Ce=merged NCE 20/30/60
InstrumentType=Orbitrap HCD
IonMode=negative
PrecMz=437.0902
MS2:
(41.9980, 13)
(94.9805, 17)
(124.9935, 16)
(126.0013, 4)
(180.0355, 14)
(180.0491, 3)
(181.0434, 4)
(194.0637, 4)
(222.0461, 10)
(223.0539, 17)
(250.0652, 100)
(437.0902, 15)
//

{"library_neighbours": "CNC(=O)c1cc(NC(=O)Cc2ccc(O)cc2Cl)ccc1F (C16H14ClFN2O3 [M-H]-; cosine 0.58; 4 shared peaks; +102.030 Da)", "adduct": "[M-H]-", "candidate_formulas": "C19H17F3N4O3S (+0.3 ppm), C12H25F2N4O5PS2 (+0.6 ppm), C15H25F3O7S2 (-4.3 ppm), C13H19F5N4O5S (-4.9 ppm); 151 CHNOPSFCl formulas within 5 ppm", "formula": "C19H17F3N4O3S", "fragments": "250.0652 C11H12N3O2S-; 41.9980 CNO-", "groups": "amide, lactam, thioether, benzene ring, trifluoromethyl", "smiles": "O=C(Cn1ncc2c(c1=O)N(CC1CC1)C(=O)CS2)Nc1ccccc1C(F)(F)F"}
